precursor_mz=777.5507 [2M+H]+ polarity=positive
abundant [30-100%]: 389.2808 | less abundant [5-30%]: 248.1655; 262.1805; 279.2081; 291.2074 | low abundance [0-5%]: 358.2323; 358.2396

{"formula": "C23H36N2O3", "fragments": "389.2808 C23H37N2O3+; 279.2081 C16H27N2O2+; 262.1805 C16H24NO2+", "smiles": "CC(Oc1cccc(C(C)(C)C)c1)C(=O)N1CCN(C)C2(CCOCC2)CC1", "instrument": "Bruker timsTOF Pro 2", "collision_energy": "stepped 20/40/60 eV", "ccs": "282.7"}
